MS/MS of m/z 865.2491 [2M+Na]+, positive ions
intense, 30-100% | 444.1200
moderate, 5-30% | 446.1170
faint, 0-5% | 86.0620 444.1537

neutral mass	421.1306
formula	C22H20ClN5O2
groups	amide; benzene ring; piperazine; pyrimidine; aryl chloride
smiles	O=C(Nc1ccccc1C(=O)N1CCN(c2ncccn2)CC1)c1ccc(Cl)cc1
instrument	Bruker timsTOF Pro 2
collision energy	60 eV
ccs	287.9
